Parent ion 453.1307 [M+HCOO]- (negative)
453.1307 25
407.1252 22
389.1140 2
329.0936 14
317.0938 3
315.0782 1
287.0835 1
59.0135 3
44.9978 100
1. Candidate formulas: C12H24ClF3N6O2S (+0.7 ppm), C21H25ClO6 (-3.6 ppm), C17H21ClF4N4O (-3.7 ppm); 93 CHNOPSFCl formulas within 5 ppm
2. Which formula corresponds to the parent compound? C21H25ClO6
3. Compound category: Carbohydrates and carbohydrate conjugates
4. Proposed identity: Dapagliflozin
5. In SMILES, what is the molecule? CCOc1ccc(Cc2cc(C3OC(CO)C(O)C(O)C3O)ccc2Cl)cc1
6. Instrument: Orbitrap ID-X, MSn scans merged into one pseudo-MS2
7. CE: merged NCE 15/20/40/60
